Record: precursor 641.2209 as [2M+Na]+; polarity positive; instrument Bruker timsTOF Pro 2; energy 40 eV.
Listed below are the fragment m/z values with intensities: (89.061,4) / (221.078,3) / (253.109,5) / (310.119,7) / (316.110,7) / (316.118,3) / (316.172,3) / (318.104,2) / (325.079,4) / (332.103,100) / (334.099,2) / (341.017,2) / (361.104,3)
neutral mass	309.1147
precursor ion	C28H38N6NaO6S2+
formula	C14H19N3O3S
smiles	CC(C)NC(=O)Cn1c(CS(C)(=O)=O)nc2ccccc21
